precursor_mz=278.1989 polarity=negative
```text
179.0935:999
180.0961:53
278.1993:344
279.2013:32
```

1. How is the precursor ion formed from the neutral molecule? [M-H]-
2. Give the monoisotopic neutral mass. 279.2059
3. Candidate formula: C14H25N5O
4. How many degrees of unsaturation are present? 5
5. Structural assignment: CC1CCCN(C(=O)NCc2n[nH]c(C(C)(C)C)n2)C1
6. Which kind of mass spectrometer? Bruker timsTOF Pro 2
7. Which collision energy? 20 eV
8. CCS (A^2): 178.6
